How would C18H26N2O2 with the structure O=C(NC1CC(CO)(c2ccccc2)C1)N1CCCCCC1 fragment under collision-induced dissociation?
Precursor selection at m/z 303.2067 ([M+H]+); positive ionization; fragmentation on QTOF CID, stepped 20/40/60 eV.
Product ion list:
- above 30% of base peak: 91.055 [C7H7+], 100.113 [C6H14N+], 126.092 [C7H12NO+], 303.207 [C18H27N2O2+]
- 5-30%: 77.039 [C6H5+], 83.086 [C6H11+], 98.097 [C6H12N+], 103.055 [C8H7+], 128.063 [C10H8+], 143.086 [C11H11+], 143.119 [C7H15N2O+], 260.084
- below 5%: 110.036 [C6H6O2+]
CCS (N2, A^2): 175.4
